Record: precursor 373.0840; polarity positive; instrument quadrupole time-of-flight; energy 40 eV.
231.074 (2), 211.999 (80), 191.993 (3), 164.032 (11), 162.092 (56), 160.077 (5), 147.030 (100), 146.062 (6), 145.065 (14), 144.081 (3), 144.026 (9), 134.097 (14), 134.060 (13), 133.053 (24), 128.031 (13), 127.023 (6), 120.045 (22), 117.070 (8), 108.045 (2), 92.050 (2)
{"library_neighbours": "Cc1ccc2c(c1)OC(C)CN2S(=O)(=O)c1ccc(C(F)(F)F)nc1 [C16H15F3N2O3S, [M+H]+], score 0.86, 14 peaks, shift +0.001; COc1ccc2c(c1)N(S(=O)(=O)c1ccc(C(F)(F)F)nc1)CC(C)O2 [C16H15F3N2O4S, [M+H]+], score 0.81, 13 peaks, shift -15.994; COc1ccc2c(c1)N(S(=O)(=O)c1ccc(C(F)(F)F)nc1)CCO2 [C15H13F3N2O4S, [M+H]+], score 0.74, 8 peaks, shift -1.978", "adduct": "[M+H]+", "formula": "C16H15F3N2O3S", "precursor_ion": "C16H16F3N2O3S+", "fragments": "211.999 C6H5F3NO2S+, 162.092 C10H12NO+, 133.053 C8H7NO+", "smiles": "O=S(=O)(c1ccc(C(F)(F)F)nc1)N1CC(CC)Oc2ccccc21"}
